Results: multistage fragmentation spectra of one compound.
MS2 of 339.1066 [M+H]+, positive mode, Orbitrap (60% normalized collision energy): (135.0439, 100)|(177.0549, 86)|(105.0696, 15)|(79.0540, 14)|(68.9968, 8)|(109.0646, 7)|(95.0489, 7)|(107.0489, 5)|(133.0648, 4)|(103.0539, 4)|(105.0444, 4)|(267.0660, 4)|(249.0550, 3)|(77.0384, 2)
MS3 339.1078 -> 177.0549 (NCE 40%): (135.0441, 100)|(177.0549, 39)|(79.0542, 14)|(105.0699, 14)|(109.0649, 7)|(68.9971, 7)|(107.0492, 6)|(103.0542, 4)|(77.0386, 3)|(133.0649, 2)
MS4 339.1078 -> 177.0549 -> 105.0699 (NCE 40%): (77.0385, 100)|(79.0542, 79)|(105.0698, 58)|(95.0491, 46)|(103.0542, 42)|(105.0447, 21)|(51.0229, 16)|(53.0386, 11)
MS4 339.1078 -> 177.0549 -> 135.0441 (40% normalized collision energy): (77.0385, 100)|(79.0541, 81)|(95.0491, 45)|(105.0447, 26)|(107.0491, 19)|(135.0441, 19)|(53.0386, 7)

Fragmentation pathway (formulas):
C16H19O8+ -(C6H10O5)-> C10H9O3+ -(C2H2O)-> C8H7O2+
Q: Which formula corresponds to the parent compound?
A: C16H18O8
Q: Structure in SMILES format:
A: Cc1cccc2oc(=O)cc(OC3OC(CO)C(O)C(O)C3O)c12
Q: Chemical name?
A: Gerberinside
